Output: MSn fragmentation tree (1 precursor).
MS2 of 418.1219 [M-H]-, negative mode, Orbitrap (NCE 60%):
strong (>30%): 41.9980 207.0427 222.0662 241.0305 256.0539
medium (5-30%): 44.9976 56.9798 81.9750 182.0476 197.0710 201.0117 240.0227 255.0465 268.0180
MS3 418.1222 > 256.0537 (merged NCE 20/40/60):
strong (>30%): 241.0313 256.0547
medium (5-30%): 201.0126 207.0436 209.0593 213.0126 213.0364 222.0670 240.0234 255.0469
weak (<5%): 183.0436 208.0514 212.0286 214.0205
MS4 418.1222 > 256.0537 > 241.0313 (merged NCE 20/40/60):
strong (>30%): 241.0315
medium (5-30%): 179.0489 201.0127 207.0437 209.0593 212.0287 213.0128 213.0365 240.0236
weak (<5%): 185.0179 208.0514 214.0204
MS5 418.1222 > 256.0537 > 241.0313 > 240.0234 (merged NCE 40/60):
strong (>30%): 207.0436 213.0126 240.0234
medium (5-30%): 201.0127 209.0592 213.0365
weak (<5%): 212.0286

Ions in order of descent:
C23H20N3O3S- -(C10H10O2)-> C13H10N3OS- -(CH3)-> C12H7N3OS- -(H)-> C12H6N3OS-
1. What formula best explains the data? C23H21N3O3S
2. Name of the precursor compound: 3-(3-methoxyphenyl)-N-(6-methyl-5-oxo-5,6-dihydropyrido[2,3-b][1,5]benzothiazepin-9-yl)propanamide
3. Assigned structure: COc1cccc(CCC(=O)Nc2ccc3c(c2)Sc2ncccc2C(=O)N3C)c1
